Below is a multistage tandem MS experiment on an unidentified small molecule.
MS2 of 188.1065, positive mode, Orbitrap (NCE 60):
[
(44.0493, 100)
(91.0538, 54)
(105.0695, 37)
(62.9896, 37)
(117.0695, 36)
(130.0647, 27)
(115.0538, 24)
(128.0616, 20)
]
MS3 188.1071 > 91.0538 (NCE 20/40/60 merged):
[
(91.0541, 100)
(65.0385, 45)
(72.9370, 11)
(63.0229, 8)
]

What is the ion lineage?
C12H14NO+ -(C5H7NO)-> C7H7+
adduct: [M+H-H2O]+
formula: C12H15NO2
smiles: C1NCC(C(=O)O)CC1c1ccccc1
name: 5-phenylpiperidine-3-carboxylic acid
